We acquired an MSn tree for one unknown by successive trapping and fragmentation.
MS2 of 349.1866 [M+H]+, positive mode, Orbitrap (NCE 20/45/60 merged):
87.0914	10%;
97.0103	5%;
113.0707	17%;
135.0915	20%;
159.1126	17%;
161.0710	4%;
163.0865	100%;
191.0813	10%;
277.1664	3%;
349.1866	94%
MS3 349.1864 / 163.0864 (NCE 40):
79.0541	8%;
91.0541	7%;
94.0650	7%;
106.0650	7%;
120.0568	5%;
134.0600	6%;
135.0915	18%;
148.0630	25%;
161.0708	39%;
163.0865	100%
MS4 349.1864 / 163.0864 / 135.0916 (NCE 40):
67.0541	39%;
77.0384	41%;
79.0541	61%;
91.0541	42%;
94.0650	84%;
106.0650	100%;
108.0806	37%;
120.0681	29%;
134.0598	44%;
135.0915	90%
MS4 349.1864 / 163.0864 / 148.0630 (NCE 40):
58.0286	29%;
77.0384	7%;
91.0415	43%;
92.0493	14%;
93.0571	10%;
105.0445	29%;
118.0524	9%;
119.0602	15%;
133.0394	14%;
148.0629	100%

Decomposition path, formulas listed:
C17H25N4O4+, minus C8H14N2O3 gives C9H11N2O+, minus CO gives C8H11N2+
C17H25N4O4+, minus C8H14N2O3 gives C9H11N2O+, minus CH3 gives C8H8N2O+
FORMULA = C17H24N4O4
SMILES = n1c2c(cc(=O)n1C)CC(C(=O)N1CCN(C(=O)OCC)CC1)CC2
